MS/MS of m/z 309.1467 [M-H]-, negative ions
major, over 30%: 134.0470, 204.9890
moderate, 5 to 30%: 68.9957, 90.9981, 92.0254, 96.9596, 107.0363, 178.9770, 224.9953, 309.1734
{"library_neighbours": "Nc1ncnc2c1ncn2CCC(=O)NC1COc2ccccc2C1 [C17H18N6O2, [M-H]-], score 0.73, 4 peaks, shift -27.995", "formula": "C16H18N6O", "rdbe": "11", "smiles": "n1cnc2c(ncn2CCC(=O)NC(C)c2ccccc2)c1N", "instrument": "Orbitrap ID-X, MSn scans merged into one pseudo-MS2", "collision_energy": "stepped or merged NCE 20/30/40/60"}
